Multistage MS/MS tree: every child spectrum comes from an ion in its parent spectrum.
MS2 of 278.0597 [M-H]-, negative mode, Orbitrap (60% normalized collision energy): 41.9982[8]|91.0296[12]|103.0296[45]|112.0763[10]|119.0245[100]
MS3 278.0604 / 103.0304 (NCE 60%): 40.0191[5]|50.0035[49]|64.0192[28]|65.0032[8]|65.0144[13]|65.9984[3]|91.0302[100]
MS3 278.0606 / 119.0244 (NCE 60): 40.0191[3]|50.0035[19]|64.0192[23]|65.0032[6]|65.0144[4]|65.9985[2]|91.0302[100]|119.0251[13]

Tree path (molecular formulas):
C12H12N3O3S-, minus C6H9NO3S gives C6H3N2-
Formula: C12H13N3O3S
Smiles: N#Cc1cncc(S(=O)(=O)NC(=O)C2CCCC2)c1
